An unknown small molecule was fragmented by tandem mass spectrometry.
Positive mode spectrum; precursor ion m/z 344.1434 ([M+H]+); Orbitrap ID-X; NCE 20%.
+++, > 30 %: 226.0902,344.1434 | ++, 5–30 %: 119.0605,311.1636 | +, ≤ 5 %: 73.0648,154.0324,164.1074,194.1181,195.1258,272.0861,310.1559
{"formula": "C18H21N3O2S", "smiles": "COCCCOc1ccnc(CSc2nc3ccccc3[nH]2)c1C"}
